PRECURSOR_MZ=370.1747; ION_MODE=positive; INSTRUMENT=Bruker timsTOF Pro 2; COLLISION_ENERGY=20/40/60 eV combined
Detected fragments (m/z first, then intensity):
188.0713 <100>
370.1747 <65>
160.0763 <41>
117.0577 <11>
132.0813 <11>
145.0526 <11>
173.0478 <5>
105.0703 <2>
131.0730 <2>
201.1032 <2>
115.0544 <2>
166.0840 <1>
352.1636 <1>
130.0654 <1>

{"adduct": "[M+H]+", "formula": "C18H22F3N3O2", "smiles": "CC1(C)C(=O)Nc2cc(C(=O)NCC3CCN(CC(F)(F)F)C3)ccc21"}
